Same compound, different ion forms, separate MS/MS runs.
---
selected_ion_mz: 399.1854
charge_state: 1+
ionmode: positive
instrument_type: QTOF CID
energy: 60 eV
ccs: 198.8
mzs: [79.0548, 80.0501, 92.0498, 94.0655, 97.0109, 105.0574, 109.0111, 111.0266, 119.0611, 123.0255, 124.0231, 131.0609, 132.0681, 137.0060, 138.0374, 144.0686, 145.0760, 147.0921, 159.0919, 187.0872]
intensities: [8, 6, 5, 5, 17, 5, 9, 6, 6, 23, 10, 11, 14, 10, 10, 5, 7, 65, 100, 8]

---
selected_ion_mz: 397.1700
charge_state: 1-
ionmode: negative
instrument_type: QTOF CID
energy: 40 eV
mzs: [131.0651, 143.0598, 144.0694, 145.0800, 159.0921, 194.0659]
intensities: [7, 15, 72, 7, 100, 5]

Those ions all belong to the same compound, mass 398.1781 from 399.1854 as [M+H]+; 398.1773 from 397.1700 as [M-H]-.
- Formula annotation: C21H26N4O2S
- Peak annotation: from the [M+H]+ precursor, 159.0919 C10H11N2+, 147.0921 C9H11N2+, 132.0681 C8H8N2+, 123.0255 C7H7S+, 97.0109 C5H5S+
- Resolved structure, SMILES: CCc1nc2ccccc2n1CC(=O)NCC(c1cccs1)N1CCOCC1
- Compound: 2-(2-ethyl-1H-1,3-benzodiazol-1-yl)-N-[2-(morpholin-4-yl)-2-(thiophen-2-yl)ethyl]acetamide
